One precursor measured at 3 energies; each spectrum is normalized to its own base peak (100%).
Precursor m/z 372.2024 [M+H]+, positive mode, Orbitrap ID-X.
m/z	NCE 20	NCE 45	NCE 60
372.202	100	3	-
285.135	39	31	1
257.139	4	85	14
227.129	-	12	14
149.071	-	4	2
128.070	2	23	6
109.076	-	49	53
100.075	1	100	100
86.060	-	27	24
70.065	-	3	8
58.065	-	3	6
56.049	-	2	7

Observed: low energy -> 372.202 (C19H26N5O3+) base peak; high energy -> 100.075 (C5H10NO+) base peak.
fragments: 285.135 C15H17N4O2+, 257.139 C14H17N4O+, 227.129 C13H15N4+, 128.070 C6H10NO2+, 100.075 C5H10NO+, 86.060 C4H8NO+
formula: C19H25N5O3
smiles: Cc1cc(C)n(-c2nc3c(c(=O)n2CC(=O)N2CCOCC2)CCCC3)n1
